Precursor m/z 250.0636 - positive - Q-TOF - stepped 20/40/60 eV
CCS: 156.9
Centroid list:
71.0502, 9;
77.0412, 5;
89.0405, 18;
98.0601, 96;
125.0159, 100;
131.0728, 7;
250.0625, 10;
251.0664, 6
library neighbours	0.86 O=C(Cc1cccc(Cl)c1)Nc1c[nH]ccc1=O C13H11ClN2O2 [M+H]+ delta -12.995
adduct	[M+H-H2O]+
formula	C13H14ClNO3
name	(1s,3s)-3-[2-(3-chlorophenyl)acetamido]cyclobutane-1-carboxylic acid
smiles	O=C(Cc1cccc(Cl)c1)NC1CC(C(=O)O)C1
